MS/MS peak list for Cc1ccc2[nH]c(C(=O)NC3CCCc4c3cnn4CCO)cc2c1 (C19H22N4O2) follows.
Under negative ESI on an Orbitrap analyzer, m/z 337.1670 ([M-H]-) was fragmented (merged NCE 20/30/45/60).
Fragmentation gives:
abundant: 130.066 [C9H8N-] 173.071 [C10H9N2O-] 337.166 [C19H21N4O2-]
less abundant: 41.998 [CNO-]
low abundance: 114.055 155.061 [C10H7N2-]
